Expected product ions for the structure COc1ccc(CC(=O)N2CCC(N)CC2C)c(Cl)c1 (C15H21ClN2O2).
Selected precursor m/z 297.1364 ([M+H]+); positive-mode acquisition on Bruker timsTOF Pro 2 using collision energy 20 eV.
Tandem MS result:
{297.137: 999 [C15H22ClN2O2+]; 280.111: 225 [C15H19ClNO2+]; 155.027: 388 [C8H8ClO+]; 115.123: 244 [C6H15N2+]; 98.097: 892 [C6H12N+]}
CCS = 167.3
